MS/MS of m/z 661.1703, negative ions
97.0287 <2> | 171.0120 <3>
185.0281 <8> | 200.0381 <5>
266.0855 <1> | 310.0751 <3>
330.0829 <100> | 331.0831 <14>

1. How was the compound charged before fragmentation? [2M-H]-
2. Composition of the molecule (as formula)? C14H18FNO5S
3. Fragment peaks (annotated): 185.0281 C8H9O3S-
4. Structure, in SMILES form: COc1ccc(C)cc1S(=O)(=O)N1CCC(C(F)C(=O)O)C1
5. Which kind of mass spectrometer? Bruker timsTOF Pro 2
6. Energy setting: 40 eV
7. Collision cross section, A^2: 248.2
